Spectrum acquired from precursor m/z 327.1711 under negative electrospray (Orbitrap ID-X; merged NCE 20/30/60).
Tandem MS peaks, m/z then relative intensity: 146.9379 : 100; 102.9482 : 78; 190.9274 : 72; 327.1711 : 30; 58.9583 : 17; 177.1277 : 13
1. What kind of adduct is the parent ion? [M-H]-
2. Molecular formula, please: C19H24N2O3
3. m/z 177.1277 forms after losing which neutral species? C7H6N2O2
4. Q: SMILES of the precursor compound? CC(=NNC(=O)c1cc(C(C)C)cc(C(C)C)c1O)c1ccco1
